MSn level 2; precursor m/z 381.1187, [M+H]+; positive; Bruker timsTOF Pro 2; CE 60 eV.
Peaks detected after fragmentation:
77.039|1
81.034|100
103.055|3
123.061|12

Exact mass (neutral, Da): 380.1107. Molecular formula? C20H17FN4OS. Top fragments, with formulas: 123.061 C8H8F+, 81.034 C5H5O+. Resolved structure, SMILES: Cc1ccc(CSc2nnc(-c3ccccn3)n2Cc2ccco2)cc1F. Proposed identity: 2-(5-{[(3-fluoro-4-methylphenyl)methyl]sulfanyl}-4-[(furan-2-yl)methyl]-4H-1,2,4-triazol-3-yl)pyridine.
